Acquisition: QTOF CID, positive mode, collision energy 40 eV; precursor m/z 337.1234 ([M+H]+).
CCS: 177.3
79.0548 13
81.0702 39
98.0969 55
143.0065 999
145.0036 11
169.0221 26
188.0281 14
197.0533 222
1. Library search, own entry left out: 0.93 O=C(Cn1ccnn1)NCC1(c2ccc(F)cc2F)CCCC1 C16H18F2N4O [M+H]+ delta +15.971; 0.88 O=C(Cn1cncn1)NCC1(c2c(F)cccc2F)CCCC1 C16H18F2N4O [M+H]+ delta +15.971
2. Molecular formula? C16H18ClFN4O
3. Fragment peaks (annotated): 197.0533 C11H11ClF+, 143.0065 C7H5ClF+, 98.0969 C6H12N+, 81.0702 C6H9+
4. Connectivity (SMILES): O=C(Cn1ccnn1)NCC1(c2ccc(F)cc2Cl)CCCC1
